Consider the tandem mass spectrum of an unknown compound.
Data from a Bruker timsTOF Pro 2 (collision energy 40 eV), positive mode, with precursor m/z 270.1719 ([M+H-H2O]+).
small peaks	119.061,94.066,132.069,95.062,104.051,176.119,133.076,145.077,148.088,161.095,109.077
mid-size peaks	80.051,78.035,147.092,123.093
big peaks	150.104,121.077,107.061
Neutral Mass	287.1746
Precursor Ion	C15H20N5+
Fragments	150.104 C8H12N3+, 121.077 C7H9N2+, 107.061 C6H7N2+
Formula	C15H21N5O
Rdbe	8
Groups	aniline nitrogen; pyrazole; pyrimidine
Smiles	CCn1cc(C2OCCC2CNc2ncc(C)cn2)cn1
